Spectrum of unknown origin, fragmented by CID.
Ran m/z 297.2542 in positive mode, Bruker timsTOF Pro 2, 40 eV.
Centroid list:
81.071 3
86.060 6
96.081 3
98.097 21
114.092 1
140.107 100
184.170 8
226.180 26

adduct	[M+H]+
formula	C17H32N2O2
groups	amide; tertiary amine; piperazine
smiles	CC(=O)N1CCN(CCCCC2CCOCC2)C(C)(C)C1
